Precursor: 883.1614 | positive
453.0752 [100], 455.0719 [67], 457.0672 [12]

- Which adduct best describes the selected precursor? [2M+Na]+
- Which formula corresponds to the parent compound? C22H20Cl2N2O3
- MS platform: Bruker timsTOF Pro 2
- Which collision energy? 40 eV
- CCS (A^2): 281.1
